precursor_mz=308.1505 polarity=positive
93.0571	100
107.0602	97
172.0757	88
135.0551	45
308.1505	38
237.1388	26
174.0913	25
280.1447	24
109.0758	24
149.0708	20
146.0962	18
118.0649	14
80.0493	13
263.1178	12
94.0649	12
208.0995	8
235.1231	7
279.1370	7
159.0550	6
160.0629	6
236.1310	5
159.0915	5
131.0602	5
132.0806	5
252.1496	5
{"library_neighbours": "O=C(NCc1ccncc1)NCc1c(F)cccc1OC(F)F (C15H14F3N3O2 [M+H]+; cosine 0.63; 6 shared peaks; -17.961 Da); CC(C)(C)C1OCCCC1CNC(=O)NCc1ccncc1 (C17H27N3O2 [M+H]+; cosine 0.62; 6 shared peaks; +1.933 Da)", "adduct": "[M+H]+", "formula": "C17H17N5O", "fragments": "135.0551 C7H7N2O+, 107.0602 C6H7N2+, 93.0571 C6H7N+", "groups": "amide, benzene ring, pyridine", "name": "1-(4-ethylphenyl)-N-[(pyridin-4-yl)methyl]-1H-1,2,3-triazole-4-carboxamide", "smiles": "CCc1ccc(-n2cc(C(=O)NCc3ccncc3)nn2)cc1", "instrument": "Orbitrap ID-X", "collision_energy": "NCE 30%"}
